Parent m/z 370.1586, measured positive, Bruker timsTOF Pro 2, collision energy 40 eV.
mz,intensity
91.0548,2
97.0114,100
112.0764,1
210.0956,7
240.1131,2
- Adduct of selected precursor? [M+H]+
- Possible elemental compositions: C20H23N3O2S (+0.6 ppm), C14H28ClN3O4S (+6.6 ppm), C17H25Cl2N5 (+7.1 ppm); 75 CHNOPSFCl formulas within 10 ppm
- Top-ranked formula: C20H23N3O2S
- Annotated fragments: 210.0956 C11H16NOS+, 97.0114 C5H5S+
- Substructure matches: methoxy, tertiary amine, benzene ring, piperidine, thiophene
- Structure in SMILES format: COC1(c2nc(Cc3ccccc3)no2)CCN(Cc2ccsc2)CC1
